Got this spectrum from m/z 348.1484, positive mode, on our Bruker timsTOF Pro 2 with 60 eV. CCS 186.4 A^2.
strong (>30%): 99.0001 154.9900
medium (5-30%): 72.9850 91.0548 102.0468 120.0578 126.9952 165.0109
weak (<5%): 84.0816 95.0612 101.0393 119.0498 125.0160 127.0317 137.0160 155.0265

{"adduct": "[M+H]+", "formula": "C18H22ClN3O2", "smiles": "CCOc1cc(Cl)ccc1C(=O)N1CCC(c2cnn(C)c2)CC1"}
